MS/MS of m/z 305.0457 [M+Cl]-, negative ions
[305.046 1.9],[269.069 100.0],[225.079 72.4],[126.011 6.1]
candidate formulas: C12H15ClN2O3 (-3.0 ppm), C9H18O7S (-3.8 ppm), C7H12F2N4O5 (-4.7 ppm); 14 CHNOPSFCl formulas within 5 ppm
formula: C12H15ClN2O3
neutral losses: ClH (hydrogen chloride) to 269.069
smiles: c1(C(=O)O)cc(NC(=O)NC(C)(C)C)ccc1Cl
instrument: Orbitrap ID-X
collision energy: NCE 15
